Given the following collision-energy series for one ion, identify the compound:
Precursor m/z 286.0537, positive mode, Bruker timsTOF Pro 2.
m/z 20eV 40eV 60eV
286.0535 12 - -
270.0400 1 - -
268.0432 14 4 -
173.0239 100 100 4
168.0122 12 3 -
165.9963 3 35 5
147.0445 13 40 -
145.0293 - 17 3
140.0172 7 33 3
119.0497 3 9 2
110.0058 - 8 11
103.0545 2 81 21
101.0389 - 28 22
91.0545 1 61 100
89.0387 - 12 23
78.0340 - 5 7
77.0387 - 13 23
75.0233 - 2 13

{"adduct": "[M+H-NH3]+", "fragments": "268.0432 C15H10NO2S+; 168.0122 C7H6NO2S+; 165.9963 C7H4NO2S+; 147.0445 C9H7O2+; 145.0293 C9H5O2+; 140.0172 C6H6NOS+; 110.0058 C5H4NS+; 103.0545 C8H7+", "formula": "C15H14N2O3S", "smiles": "Cc1cc(C(N)=O)c(NC(=O)C2Cc3ccccc3O2)s1", "name": "N-(3-carbamoyl-5-methylthiophen-2-yl)-2,3-dihydro-1-benzofuran-2-carboxamide"}
